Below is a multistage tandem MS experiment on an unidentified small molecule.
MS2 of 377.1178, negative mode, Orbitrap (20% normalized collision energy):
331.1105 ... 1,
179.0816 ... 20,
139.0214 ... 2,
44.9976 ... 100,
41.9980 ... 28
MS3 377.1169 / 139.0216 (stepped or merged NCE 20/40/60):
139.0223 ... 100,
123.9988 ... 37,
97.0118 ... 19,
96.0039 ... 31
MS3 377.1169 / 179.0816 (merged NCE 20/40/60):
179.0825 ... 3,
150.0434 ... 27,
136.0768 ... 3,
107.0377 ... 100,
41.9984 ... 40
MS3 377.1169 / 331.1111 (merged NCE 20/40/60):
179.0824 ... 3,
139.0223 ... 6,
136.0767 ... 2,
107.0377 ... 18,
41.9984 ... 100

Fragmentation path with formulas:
C18H21N2O5S-, minus C11H14N2O4 gives C7H7OS-
C18H21N2O5S-, minus C9H10O3S gives C9H11N2O2-
C18H21N2O5S-, minus CH2O2 gives C17H19N2O3S-
Precursor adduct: [M+HCOO]-. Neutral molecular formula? C17H20N2O3S. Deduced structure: c1(C(C)=O)ccc(CCNC(=O)Nc2ccc(OCC)cc2)s1.
